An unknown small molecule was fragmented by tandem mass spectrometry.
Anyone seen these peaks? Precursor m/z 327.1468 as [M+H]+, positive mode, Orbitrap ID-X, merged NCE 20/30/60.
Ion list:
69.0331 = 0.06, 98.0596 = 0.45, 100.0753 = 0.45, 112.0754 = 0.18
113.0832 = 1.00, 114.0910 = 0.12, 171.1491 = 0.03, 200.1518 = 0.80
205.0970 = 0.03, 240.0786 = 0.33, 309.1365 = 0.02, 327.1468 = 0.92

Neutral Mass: 326.1397
Precursor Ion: C16H24ClN2O3+
Fragments: 240.0786 C12H15ClNO2+; 200.1518 C10H20N2O2+; 114.0910 C6H12NO+; 113.0832 C6H11NO+; 112.0754 C6H10NO+; 100.0753 C5H10NO+; 98.0596 C5H8NO+; 69.0331 C4H5O+
Neutral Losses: C4H9NO (morpholine) to 240.0786
Diagnostic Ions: 100.0753 = methylene-morpholinium
Formula: C16H23ClN2O3
Rdbe: 6
Groups: amide; tertiary amine; benzene ring; morpholine; aryl chloride
Smiles: CC(C)(Oc1ccc(Cl)cc1)C(=O)NCCN1CCOCC1
